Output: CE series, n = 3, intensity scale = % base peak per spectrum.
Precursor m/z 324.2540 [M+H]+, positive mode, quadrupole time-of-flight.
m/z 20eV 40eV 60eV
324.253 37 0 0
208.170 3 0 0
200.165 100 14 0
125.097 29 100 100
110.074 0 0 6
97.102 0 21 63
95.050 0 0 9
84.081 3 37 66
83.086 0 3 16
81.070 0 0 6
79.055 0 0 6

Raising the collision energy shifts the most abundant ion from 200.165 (C11H22NO2+) to 125.097 (C8H13O+).
Formula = C19H33NO3
Smiles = CC1(C)C(C(=O)N2CCC(OCC3CCCCO3)CC2)C1(C)C
